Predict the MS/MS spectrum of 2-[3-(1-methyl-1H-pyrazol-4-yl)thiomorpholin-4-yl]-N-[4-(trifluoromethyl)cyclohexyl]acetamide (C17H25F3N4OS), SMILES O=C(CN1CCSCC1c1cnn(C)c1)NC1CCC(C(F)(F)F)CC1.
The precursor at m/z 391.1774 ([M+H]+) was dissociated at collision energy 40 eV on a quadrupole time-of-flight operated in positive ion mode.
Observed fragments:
<mass>88.022 95.061 105.045 106.053 109.077 112.022 114.038 124.010 136.088 139.033 167.064 237.122 283.109</mass>
<RelativeIntensity>4 12 4 13 5 10 2 2 3 100 3 4 3</RelativeIntensity>
<ion>"C3H6NS+" "C5H7N2+" "" "" "" "" "" "" "" "" "" "C10H16F3N2O+" "C11H18F3N2OS+"</ion>
